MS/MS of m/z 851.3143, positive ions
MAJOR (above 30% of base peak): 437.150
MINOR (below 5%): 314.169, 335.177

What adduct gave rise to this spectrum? [2M+Na]+. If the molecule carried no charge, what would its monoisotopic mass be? 414.1613. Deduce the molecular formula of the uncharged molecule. C22H26N2O4S. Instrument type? Bruker timsTOF Pro 2. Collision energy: 20/40/60 eV combined. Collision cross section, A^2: 292.5.
